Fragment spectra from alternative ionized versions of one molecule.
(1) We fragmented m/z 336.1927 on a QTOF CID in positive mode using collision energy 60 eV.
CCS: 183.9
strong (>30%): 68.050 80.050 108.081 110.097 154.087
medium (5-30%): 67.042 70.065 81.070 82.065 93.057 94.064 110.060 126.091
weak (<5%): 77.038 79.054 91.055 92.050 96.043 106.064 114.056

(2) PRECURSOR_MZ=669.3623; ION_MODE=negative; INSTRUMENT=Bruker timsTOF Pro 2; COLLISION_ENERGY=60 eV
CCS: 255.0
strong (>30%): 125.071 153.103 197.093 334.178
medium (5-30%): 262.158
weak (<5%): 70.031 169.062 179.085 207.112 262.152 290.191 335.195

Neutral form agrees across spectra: 335.1854 from 336.1927 as [M+H]+; 335.1848 from 669.3623 as [2M-H]-.
Q: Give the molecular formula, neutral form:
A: C17H25N3O4
Q: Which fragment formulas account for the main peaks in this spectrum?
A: from the [2M-H]- precursor, 334.178 C17H24N3O4-; 262.158 C14H20N3O2-; 197.093 C9H13N2O3-; 153.103 C8H13N2O-; 125.071 C6H9N2O-
Q: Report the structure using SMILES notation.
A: CCc1noc(CC)c1CNC(=O)C1CCC(C(=O)O)N1C1CC1
